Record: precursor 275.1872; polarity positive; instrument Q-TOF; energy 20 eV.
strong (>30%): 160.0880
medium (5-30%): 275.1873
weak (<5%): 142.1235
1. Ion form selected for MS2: [M+H]+
2. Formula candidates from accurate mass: C15H22N4O (+2.1 ppm), C13H27N2O2P (-4.0 ppm), C8H19FN10 (+7.7 ppm); 8 CHNOPSFCl formulas within 10 ppm
3. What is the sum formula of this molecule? C15H22N4O
4. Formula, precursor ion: C15H23N4O+
5. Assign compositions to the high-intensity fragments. 160.0880 C9H10N3+
6. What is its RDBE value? 7
7. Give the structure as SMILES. CN(CCN1CCOC(C)(C)C1)c1ccc(C#N)cn1
